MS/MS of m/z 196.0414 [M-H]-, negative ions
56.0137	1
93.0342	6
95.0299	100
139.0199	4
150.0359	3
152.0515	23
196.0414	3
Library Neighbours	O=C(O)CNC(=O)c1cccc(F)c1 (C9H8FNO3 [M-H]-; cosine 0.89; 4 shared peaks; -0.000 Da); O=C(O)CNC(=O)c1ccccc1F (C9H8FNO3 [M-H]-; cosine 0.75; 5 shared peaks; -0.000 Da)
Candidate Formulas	C6H13Cl2N3 (+0.1 ppm), C9H8FNO3 (-0.7 ppm), C5H7N7S (+1.6 ppm); 5 CHNOPSFCl formulas within 5 ppm
Formula	C9H8FNO3
Smiles	O=C(O)CNC(=O)c1ccc(F)cc1
Name	p-Fluorohippuric acid
Instrument	Orbitrap ID-X
Collision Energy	NCE 30
